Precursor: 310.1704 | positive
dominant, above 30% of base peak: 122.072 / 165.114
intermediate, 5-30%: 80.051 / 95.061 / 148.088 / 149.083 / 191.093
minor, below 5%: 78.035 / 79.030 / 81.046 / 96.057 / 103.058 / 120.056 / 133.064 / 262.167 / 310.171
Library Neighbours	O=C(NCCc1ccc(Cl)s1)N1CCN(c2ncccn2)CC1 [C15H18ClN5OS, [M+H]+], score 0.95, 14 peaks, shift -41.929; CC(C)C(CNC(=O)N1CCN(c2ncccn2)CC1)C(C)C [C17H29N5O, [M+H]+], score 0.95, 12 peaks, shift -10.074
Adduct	[M+H]+
Neutral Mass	309.1623
Formula	C14H23N5OS
Rdbe	6
Groups	urea; thioether; piperazine; pyrimidine
Smiles	CCC(CSC)NC(=O)N1CCN(c2ncccn2)CC1
Instrument	Bruker timsTOF Pro 2
Collision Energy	stepped 20/40/60 eV
Ccs	171.6
